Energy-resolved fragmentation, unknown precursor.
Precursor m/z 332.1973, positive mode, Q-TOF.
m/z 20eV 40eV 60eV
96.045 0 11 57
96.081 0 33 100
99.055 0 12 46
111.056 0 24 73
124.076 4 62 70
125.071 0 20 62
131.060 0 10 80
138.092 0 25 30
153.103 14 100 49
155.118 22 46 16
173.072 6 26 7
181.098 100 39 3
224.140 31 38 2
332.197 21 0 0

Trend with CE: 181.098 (C9H13N2O2+) dominant early, 96.081 (C6H10N+) dominant late.
{"adduct": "[M+H]+", "fragments": "224.140 C11H18N3O2+; 181.098 C9H13N2O2+; 173.072 C10H9N2O+; 155.118 C8H15N2O+; 153.103 C8H13N2O+; 138.092 C8H12NO+; 131.060 C8H7N2+; 125.071 C6H9N2O+", "formula": "C18H25N3O3", "smiles": "Cc1cccc(OCCNC(=O)N2CCCC3C(=O)N(C)CC32)c1"}
